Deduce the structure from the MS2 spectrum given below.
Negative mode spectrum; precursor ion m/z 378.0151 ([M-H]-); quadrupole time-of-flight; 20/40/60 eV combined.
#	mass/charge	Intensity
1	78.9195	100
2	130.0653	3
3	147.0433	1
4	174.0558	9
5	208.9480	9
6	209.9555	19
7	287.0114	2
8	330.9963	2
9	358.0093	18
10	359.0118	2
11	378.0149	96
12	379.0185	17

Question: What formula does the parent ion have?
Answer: C17H14BrFNO3-
Question: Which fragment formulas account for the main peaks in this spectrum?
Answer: 358.0093 C17H13BrNO3-, 209.9555 C8H5BrNO-, 208.9480 C8H4BrNO-, 174.0558 C10H8NO2-, 78.9195 Br-
Question: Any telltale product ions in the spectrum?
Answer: 78.9195 = bromide
Question: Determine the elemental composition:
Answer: C17H15BrFNO3
Question: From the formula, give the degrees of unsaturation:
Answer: 10
Question: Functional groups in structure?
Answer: carboxylic acid; amide; benzene ring; aryl fluoride; aryl bromide
Question: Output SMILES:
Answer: O=C(CCc1ccc(C(=O)O)cc1)NCc1cc(Br)ccc1F
